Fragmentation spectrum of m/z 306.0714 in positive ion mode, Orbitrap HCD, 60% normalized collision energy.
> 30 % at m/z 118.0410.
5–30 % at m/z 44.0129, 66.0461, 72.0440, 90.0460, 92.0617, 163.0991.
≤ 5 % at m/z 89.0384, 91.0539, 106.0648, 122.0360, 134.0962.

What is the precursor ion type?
[M+H]+
State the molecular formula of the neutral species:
C16H16ClNOS
Enter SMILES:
O=C(NCC)c1ccc(CSc2ccc(Cl)cc2)cc1
Molecule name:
4-{[(4-chlorophenyl)sulfanyl]methyl}-N-ethylbenzamide
